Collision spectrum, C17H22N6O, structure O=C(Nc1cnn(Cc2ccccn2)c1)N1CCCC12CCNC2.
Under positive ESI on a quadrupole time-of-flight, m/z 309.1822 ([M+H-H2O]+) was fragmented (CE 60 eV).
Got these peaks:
77.039|260
79.055|213
80.050|1000
82.065|237
91.055|207
94.066|595
95.073|659
96.081|665
108.081|518
122.061|134
122.097|491
126.092|162
